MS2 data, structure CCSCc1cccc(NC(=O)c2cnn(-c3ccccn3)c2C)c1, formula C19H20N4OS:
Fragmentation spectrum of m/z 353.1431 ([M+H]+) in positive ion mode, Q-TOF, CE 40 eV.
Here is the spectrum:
mz 291.125 abund 14 C17H15N4O+
mz 290.117 abund 4 C17H14N4O+
mz 248.103 abund 3
mz 186.067 abund 30 C10H8N3O+
mz 184.051 abund 8 C10H6N3O+
mz 132.045 abund 100 C8H6NO+
mz 104.050 abund 4 C7H6N+
mz 78.035 abund 3 C5H4N+
Collision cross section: 181.3
